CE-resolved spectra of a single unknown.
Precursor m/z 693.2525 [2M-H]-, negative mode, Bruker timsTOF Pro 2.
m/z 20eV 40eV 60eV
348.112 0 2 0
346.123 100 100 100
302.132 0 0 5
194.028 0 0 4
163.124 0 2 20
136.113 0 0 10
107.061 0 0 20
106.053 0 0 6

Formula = C17H21N3O3S
Smiles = CC(C)(C)n1cc(C2C(C(=O)O)CC(=O)N2Cc2ccsc2)cn1
